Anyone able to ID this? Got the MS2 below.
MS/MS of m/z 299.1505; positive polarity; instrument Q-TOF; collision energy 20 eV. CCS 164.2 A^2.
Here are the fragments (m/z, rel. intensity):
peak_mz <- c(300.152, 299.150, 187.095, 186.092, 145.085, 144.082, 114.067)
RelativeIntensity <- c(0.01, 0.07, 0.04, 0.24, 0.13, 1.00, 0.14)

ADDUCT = [M+H]+
FORMULA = C16H18N4O2
SMILES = n1conc1C(C)NC(=O)CCc1c[nH]c2c(C)cccc12
